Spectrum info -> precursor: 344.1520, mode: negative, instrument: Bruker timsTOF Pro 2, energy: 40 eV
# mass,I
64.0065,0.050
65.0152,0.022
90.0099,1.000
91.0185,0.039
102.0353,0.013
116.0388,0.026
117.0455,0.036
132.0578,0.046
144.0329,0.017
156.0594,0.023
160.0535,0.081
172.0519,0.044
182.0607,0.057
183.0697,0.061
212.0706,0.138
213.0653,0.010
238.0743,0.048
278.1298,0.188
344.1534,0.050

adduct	[M-H]-
neutral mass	345.1590
precursor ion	C20H18N5O-
fragments	238.0743 C12H8N5O-, 212.0706 C11H8N4O-, 183.0697 C10H7N4-, 90.0099 C4N3-, 64.0065 C3N2-
formula	C20H19N5O
rdbe	14
groups	amide, aniline nitrogen, nitrile, benzene ring, pyrazole
smiles	Cc1cccc(CCNC(=O)c2ccc(-n3ncc(C#N)c3N)cc2)c1
